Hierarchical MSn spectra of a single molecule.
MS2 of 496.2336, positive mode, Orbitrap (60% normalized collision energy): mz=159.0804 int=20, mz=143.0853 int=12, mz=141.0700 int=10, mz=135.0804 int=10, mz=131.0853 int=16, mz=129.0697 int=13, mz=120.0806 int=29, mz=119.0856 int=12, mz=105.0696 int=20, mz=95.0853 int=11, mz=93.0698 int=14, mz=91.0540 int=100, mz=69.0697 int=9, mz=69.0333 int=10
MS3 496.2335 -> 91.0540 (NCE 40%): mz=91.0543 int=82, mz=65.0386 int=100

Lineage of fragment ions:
C28H34NO7+ -(C21H27NO7)-> C7H7+
Q: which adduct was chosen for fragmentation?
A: [M+H]+
Q: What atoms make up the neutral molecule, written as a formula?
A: C28H33NO7
Q: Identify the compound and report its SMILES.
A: CC1CC=CC2C3OC3(C)C(C)C3C(Cc4ccccc4)NC(=O)C23OC(=O)OC=CC(C)(O)C1=O
Q: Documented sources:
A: Mariannaea elegans, Aspergillus flavipes, Aspergillus clavatus, Rosellinia necatrix and others
